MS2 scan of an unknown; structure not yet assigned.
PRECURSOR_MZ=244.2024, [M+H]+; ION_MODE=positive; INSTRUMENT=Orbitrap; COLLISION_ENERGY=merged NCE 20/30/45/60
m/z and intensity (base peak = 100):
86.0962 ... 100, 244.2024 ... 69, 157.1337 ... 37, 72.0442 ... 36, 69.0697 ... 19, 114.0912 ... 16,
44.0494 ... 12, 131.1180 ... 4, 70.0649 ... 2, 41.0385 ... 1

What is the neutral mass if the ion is [M+H]+? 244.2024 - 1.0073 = 243.1951 Da.
Result: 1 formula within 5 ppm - C12H25N3O2, +1.8 ppm, RDBE 2.
Explaining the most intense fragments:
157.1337 C8H17N2O+, loss of morpholine (C4H9NO)
131.1180 C6H15N2O+, loss of C6H11NO
114.0912 C6H12NO+, loss of C6H14N2O
86.0962 C5H12N+, loss of C7H14N2O2; leucine/isoleucine immonium
72.0442 C3H6NO+, loss of C9H20N2O
69.0697 C5H9+, loss of C7H17N3O2
44.0494 C2H6N+, loss of C10H20N2O2
The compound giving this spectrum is (2S,3S)-2-Amino-3-methyl-N-(2-morpholinoethyl)pentanamide, C12H25N3O2, SMILES CCC(C)C(N)C(=O)NCCN1CCOCC1.
The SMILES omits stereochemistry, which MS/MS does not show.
